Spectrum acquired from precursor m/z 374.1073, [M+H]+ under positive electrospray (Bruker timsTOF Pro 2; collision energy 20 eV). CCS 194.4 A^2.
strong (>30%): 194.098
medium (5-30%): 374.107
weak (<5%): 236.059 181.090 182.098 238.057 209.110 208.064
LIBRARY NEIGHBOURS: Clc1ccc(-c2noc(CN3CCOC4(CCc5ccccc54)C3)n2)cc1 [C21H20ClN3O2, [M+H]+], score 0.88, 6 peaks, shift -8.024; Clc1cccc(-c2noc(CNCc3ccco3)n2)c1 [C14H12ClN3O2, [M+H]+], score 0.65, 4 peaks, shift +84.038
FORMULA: C19H17ClFN3O2
SMILES: Fc1ccc(C2CN(Cc3nc(-c4cccc(Cl)c4)no3)CCO2)cc1
